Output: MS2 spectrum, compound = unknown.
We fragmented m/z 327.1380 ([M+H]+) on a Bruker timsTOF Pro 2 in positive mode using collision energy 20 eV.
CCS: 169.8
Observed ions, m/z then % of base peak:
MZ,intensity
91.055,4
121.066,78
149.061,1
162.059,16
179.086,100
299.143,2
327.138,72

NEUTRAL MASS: 326.1300
FRAGMENTS: 162.059 C6H12NO2S+; 121.066 C8H9O+; 91.055 C7H7+
FORMULA: C15H22N2O4S
RDBE: 6
SMILES: COc1ccccc1CC(=O)NC1CCN(S(C)(=O)=O)CC1
